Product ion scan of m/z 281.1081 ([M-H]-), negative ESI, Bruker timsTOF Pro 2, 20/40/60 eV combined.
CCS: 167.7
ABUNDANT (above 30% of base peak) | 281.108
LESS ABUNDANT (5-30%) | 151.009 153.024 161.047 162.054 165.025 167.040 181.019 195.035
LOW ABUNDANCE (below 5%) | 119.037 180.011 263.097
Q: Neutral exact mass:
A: 282.1150
Q: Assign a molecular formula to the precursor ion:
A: C12H17N4O2S-
Q: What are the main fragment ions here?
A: 195.035 C7H7N4OS-; 167.040 C6H7N4S-; 161.047 C7H5N4O-; 153.024 C5H5N4S-; 151.009 C5H3N4S-
Q: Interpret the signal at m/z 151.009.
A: C5H3N4S-
Q: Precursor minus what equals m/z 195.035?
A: C5H10O
Q: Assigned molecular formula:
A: C12H18N4O2S
Q: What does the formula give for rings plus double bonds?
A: 6
Q: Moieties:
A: lactam, alcohol, aniline nitrogen, thioether, pyrimidine
Q: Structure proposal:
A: CCC(O)(CC)CNc1ncnc2c1NC(=O)CS2
Q: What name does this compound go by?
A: 4-[(2-ethyl-2-hydroxybutyl)amino]-5H,6H,7H-pyrimido[4,5-b][1,4]thiazin-6-one
